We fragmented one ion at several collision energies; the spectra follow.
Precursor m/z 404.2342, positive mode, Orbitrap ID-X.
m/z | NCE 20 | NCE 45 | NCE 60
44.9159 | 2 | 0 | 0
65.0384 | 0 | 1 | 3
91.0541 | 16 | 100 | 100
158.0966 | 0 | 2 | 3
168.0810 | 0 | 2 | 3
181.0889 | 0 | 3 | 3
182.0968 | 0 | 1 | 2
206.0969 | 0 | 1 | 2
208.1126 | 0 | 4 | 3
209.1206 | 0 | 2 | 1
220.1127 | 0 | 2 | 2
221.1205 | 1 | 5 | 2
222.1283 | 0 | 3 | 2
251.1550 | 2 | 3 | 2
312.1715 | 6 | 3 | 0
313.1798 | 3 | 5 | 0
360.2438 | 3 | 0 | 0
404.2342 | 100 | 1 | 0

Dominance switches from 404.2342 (C25H30N3O2+) to 91.0541 (C7H7+) across the collision energy range.
Which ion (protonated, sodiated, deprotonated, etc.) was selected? [M+H]+
Proposed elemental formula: C25H29N3O2
Is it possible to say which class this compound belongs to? Organoheterocyclic compounds > Quinolines and derivatives > Indoloquinolines
What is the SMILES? CN1CC(CNC(=O)OCc2ccccc2)CC2c3cccc4c3c(cn4C)CC21
Compound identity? metergoline
